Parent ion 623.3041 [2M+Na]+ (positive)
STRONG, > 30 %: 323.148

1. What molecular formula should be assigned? C16H20N4O2
2. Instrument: Bruker timsTOF Pro 2
3. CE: 40 eV
4. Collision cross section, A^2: 255.0
